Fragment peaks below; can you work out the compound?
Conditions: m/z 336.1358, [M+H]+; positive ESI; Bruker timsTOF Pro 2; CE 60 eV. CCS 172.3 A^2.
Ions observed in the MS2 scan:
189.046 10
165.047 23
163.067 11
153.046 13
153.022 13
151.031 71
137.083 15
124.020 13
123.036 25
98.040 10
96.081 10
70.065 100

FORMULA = C16H18FN3O4
GROUPS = amide, lactam, methoxy, carbamate, benzene ring, aryl fluoride
SMILES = COC(=O)Nc1cc(NC(=O)C2CC(=O)N(C3CC3)C2)ccc1F
NAME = methyl N-[5-(1-cyclopropyl-5-oxopyrrolidine-3-amido)-2-fluorophenyl]carbamate
